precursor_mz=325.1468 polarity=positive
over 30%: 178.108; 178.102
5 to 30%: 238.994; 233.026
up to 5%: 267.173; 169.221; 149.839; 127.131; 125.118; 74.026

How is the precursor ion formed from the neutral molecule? [M+H]+
Which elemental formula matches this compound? C18H17FN4O
Predicted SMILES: C1(c2ccc(F)cc2)CCCN1Cc1nc(-c2ccccn2)no1
What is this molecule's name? 2-(5-{[2-(4-fluorophenyl)pyrrolidin-1-yl]methyl}-1,2,4-oxadiazol-3-yl)pyridine
MS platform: Bruker timsTOF Pro 2
Energy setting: 20 eV
CCS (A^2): 247.0
